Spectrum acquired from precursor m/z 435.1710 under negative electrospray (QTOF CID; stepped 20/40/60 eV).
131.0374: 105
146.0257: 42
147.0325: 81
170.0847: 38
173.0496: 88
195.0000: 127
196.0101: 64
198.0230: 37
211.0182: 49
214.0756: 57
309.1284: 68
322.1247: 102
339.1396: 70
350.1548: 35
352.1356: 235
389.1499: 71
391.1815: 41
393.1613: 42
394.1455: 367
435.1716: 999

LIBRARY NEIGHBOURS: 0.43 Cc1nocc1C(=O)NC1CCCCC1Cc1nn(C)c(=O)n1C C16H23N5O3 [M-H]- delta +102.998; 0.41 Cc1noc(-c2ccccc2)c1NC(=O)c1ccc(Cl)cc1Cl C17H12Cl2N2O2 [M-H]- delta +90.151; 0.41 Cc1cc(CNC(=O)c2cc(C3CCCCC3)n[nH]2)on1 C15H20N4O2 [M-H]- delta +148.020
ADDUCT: [M-H]-
FORMULA: C20H28N4O5S
FRAGMENTS: 394.1455 C18H24N3O5S-, 352.1356 C16H22N3O4S-, 322.1247 C15H20N3O3S-, 309.1284 C15H21N2O3S-, 211.0182 C8H7N2O3S-
SMILES: c1cc(C(=O)Nc2c(C)noc2C)cc(S(=O)(=O)N2CCN(C(CC)CO)CC2)c1
NAME: N-(3,5-dimethyl-1,2-oxazol-4-yl)-3-{[4-(1-hydroxybutan-2-yl)piperazin-1-yl]sulfonyl}benzamide
